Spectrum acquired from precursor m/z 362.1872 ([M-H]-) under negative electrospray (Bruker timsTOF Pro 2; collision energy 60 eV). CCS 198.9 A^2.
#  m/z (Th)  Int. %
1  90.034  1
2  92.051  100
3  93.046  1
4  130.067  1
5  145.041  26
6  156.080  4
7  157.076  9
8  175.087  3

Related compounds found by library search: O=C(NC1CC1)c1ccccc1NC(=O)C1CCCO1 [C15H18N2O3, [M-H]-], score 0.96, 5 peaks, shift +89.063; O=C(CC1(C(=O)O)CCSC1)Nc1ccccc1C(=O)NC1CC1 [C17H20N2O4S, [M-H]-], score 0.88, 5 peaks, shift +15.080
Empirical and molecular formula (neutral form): C22H25N3O2
Proposed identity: N-cyclopropyl-2-{2-[(5,6,7,8-tetrahydronaphthalen-1-yl)amino]acetamido}benzamide
What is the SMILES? O=C(CNc1cccc2c1CCCC2)Nc1ccccc1C(=O)NC1CC1
